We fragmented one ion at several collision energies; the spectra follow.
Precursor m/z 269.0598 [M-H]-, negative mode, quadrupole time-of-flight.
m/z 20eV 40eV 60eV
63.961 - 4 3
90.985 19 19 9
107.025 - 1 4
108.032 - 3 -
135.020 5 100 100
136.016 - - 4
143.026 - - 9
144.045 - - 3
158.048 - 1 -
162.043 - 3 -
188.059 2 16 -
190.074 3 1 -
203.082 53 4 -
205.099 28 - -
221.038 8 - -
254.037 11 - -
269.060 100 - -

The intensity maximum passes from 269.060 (C11H13N2O4S-) at low energy to 135.020 (C6H3N2O2-) at high energy.
Q: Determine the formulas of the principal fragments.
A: 254.037 C10H10N2O4S-, 205.099 C11H13N2O2-, 203.082 C11H11N2O2-, 188.059 C10H8N2O2-, 135.020 C6H3N2O2-, 90.985 C2H3O2S-
Q: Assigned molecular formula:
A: C11H14N2O4S
Q: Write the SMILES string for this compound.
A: COc1ccc(NC(=O)C2CCS(=O)(=O)C2)cn1
Q: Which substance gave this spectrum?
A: N-(6-methoxypyridin-3-yl)-1,1-dioxo-1lambda6-thiolane-3-carboxamide
